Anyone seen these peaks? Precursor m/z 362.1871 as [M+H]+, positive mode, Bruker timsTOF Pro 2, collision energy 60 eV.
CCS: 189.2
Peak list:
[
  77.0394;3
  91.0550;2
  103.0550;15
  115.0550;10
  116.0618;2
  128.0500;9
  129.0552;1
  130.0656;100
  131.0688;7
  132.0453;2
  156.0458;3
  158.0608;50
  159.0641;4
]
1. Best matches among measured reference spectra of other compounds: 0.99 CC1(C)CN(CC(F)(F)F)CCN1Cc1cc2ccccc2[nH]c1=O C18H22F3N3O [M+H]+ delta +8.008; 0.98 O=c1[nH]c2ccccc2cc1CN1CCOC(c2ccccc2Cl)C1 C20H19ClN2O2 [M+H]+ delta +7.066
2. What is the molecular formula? C22H23N3O2
3. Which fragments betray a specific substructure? 77.0394 = phenyl
4. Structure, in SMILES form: O=C(Cc1ccccc1)N1CCN(Cc2cc3ccccc3[nH]c2=O)CC1
